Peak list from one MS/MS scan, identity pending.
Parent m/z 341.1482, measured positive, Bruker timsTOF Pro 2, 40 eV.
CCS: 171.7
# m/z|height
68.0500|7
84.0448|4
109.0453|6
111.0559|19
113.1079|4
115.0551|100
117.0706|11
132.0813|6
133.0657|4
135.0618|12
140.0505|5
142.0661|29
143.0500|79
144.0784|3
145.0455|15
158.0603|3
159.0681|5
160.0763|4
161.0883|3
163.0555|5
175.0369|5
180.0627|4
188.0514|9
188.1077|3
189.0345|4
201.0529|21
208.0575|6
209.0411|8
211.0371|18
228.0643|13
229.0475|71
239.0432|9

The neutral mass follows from [M+H]+ as 341.1482 - 1.0073 = 340.1409 Da.
Got 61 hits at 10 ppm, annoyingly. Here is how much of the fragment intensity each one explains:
C12H17FN8O3 +0.5 ppm, 100%
C17H19F3N2O2 +3.1 ppm, 99%
C15H16N8O2 +3.8 ppm, 97%
Both C17H19F3N2O2 and C12H17FN8O3 annotate the same product ions, yet the formula is C17H19F3N2O2 (+3.1 ppm, RDBE 8).
With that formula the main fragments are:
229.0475 C11H8F3O2+, loss of C6H12N2
228.0643 C11H9F3NO+, loss of C6H11NO
211.0371 C11H6F3O+, loss of C6H14N2O
209.0411 C11H7F2O2+, loss of C6H13FN2
201.0529 C10H8F3O+, loss of C7H12N2O
145.0455 C7H7F2O+, loss of C10H13FN2O
68.0500 C4H6N+, loss of C13H14F3NO2
Fragment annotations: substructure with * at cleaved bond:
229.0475 *C(=O)C1CC1c1ccccc1OC(F)(F)F
201.0529 *C1CC1c1ccccc1OC(F)(F)F
68.0500 *CC(C)C#N
Result: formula C17H19F3N2O2, SMILES CCN(CC(C)C#N)C(=O)C1CC1c1ccccc1OC(F)(F)F
